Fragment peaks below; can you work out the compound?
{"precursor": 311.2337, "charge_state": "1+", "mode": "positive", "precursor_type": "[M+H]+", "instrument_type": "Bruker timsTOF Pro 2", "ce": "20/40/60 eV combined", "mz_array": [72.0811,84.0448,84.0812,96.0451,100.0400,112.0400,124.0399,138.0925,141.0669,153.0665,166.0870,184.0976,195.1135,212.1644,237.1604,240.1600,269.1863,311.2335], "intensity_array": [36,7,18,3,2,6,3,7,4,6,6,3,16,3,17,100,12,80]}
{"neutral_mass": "310.2256", "precursor_ion": "C17H31N2O3+", "fragments": "240.1600 C13H22NO3+; 84.0812 C5H10N+; 72.0811 C4H10N+", "diagnostic_ions": "84.0812 = tetrahydropyridinium (piperidine type)", "formula": "C17H30N2O3", "rdbe": "4", "groups": "amide; lactam; piperidine", "smiles": "CC(C)COC1CCN(C(=O)C2CC(=O)N(C(C)C)C2)CC1"}
